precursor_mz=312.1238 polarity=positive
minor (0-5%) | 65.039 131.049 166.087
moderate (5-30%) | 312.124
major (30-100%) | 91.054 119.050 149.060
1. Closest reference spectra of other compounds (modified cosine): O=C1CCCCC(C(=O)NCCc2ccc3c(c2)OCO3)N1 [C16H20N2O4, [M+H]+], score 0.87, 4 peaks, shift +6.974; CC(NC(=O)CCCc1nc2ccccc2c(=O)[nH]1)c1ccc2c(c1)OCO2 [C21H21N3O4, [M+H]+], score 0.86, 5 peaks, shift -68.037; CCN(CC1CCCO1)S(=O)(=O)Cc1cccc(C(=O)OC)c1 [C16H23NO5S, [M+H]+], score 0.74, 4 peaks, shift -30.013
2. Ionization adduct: [M+H]+
3. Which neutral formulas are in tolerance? C18H17NO4 (+2.5 ppm), C13H26ClNOS2 (+6.7 ppm), C10H19ClF5N3 (-7.2 ppm), C11H19F6NS (+7.3 ppm), C9H16F3N7S (+8.1 ppm); 41 CHNOPSFCl formulas within 10 ppm
4. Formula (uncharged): C18H17NO4
5. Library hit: N-[2-(1,3-dioxaindan-5-yl)ethyl]-2,3-dihydro-1-benzofuran-2-carboxamide
6. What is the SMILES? O=C(NCCc1ccc2c(c1)OCO2)C1Cc2ccccc2O1
7. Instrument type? Bruker timsTOF Pro 2
8. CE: 20/40/60 eV combined
9. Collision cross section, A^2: 169.2
